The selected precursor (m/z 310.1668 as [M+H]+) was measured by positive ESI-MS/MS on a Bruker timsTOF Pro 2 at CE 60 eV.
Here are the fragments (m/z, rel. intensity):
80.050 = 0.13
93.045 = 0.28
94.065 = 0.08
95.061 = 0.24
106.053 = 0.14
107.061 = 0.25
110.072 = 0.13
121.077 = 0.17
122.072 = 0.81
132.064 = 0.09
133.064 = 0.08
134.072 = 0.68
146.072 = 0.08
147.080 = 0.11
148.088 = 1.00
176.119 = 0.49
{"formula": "C17H19N5O", "smiles": "Cc1ccc(N2CCCC(Nc3nc4ccccc4o3)C2)nn1"}
